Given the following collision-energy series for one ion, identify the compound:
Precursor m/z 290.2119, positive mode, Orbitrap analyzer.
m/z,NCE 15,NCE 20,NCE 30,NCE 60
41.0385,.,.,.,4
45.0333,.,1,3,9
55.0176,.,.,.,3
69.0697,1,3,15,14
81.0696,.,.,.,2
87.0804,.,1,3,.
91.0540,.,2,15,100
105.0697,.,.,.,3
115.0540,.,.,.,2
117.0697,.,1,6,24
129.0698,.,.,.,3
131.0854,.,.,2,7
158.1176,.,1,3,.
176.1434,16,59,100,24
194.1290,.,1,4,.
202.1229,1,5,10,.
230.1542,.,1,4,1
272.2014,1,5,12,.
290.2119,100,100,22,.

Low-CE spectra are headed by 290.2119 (C18H28NO2+); high-CE spectra are headed by 91.0540 (C7H7+).
1. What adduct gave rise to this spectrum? [M+H]+
2. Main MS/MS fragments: 272.2014 C18H26NO+; 202.1229 C13H16NO+; 176.1434 C12H18N+; 117.0697 C9H9+; 91.0540 C7H7+; 69.0697 C5H9+
3. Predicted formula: C18H27NO2
4. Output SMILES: CC(C)C(O)CC(=O)N1CCC(Cc2ccccc2)CC1
